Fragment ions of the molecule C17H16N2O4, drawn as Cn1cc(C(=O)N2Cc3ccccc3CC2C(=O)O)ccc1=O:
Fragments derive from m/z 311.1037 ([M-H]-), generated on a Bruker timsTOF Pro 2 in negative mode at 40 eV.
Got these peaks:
mz	rel. int.
108.045	0.10
124.041	0.07
130.066	0.05
158.061	0.06
167.086	0.08
180.082	0.06
208.077	0.22
210.093	1.00
225.104	0.15
250.087	0.05
265.099	0.07
267.114	0.14
